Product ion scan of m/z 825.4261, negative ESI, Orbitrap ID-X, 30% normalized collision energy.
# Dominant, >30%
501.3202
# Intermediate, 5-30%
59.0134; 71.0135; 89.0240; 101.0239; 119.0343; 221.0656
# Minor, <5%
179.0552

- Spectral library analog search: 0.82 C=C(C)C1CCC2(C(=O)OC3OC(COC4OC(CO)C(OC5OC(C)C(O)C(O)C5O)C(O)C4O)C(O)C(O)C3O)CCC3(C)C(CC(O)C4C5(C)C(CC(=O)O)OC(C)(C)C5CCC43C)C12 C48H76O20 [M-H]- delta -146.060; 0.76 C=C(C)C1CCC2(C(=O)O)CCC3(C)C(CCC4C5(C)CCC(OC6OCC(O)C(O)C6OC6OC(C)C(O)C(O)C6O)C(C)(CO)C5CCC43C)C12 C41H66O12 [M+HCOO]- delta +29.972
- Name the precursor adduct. [M-H]-
- Exact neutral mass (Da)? 826.4351
- Which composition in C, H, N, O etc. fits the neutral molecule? C42H66O16
- Can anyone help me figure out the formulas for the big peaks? 501.3202 C30H45O6-, 221.0656 C8H13O7-, 179.0552 C6H11O6-, 119.0343 C4H7O4-, 101.0239 C4H5O3-, 89.0240 C3H5O3-, 71.0135 C3H3O2-, 59.0134 C2H3O2-
- Diagnostic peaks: 59.0134 = acetate or sugar cross-ring ion
- Detected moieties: carboxylic acid; ester; alcohol; glycoside
- Annotated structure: C1(C)CCC2(C(=O)OC3OC(COC4OC(CO)C(O)C(O)C4O)C(O)C(O)C3O)CCC3(C)C(=CCC4C5(C)CCC(O)C(C)(C(=O)O)C5CCC43C)C2C1(C)O
